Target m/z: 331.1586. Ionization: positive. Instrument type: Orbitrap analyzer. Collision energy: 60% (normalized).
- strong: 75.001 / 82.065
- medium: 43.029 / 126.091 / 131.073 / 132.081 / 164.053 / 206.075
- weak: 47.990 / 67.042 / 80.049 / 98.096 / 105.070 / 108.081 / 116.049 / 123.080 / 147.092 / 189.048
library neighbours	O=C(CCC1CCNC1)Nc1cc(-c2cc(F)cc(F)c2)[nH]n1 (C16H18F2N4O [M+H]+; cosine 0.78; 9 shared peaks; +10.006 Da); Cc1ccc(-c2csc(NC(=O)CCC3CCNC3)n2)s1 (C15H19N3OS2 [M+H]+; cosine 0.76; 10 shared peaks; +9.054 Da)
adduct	[M+H]+
formula	C17H22N4OS
fragments	206.075 C10H12N3S+, 126.091 C7H12NO+, 82.065 C5H8N+
groups	amide; secondary amine; benzene ring; pyrrolidine
smiles	Cc1cc(C)cc(-c2nnc(NC(=O)CCC3CCNC3)s2)c1
